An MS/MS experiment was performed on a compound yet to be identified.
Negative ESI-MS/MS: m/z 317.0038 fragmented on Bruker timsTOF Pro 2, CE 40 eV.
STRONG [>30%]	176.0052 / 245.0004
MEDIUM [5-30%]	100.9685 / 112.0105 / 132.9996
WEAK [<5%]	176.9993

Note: [M-H]- assumed; M = 317.0038 + 1.0073 = 318.0111 Da.
Tolerance 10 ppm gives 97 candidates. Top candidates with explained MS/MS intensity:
C14H7FN2O4S +0.1 ppm, 100%
C11H12Cl2N4OS +0.6 ppm, 100%
C12H9F3N2OS2 +0.7 ppm, 100%
While C12H9F3N2OS2 and C14H7FN2O4S explain an equal share of the peaks, the assignment goes to C12H9F3N2OS2 (+0.7 ppm, RDBE 8).
Peak-by-peak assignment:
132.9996 C7H3NS-, loss of C5H5F3NOS
112.0105 C4H4N2S-, loss of C8H4F3OS
100.9685 CF3S-, loss of C11H8N2OS
Give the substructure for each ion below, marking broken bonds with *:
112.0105 *Nc1ncc(C)s1
100.9685 *SC(F)(F)F
Identified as Cc1cnc(NC(=O)c2ccc(SC(F)(F)F)cc2)s1 (molecular formula C12H9F3N2OS2).
